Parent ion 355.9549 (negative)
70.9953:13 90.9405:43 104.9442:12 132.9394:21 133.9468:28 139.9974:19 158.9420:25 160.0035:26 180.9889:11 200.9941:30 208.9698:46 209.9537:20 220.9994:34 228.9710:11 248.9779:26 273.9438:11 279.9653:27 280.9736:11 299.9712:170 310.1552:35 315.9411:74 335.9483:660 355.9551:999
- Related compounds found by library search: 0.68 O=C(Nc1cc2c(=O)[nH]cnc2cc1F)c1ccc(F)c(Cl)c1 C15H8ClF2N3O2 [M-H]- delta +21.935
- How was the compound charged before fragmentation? [M-H]-
- Neutral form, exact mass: 356.9620
- Based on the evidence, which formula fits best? C10H7ClF3N3O2S2
- Give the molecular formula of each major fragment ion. 335.9483 C10H5ClF2N3O2S2-, 315.9411 C10H4ClFN3O2S2-, 299.9712 C10H4F2N3O2S2-
- What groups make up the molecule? amide, thiazole, trifluoromethyl, aryl chloride
- What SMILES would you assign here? Cc1csc(C(NC(=O)c2snc(O)c2Cl)C(F)(F)F)n1
- Identity: 4-chloro-3-hydroxy-N-[2,2,2-trifluoro-1-(4-methyl-1,3-thiazol-2-yl)ethyl]-1,2-thiazole-5-carboxamide
- MS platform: Bruker timsTOF Pro 2
- Energy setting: 20/40/60 eV combined
- CCS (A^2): 185.1
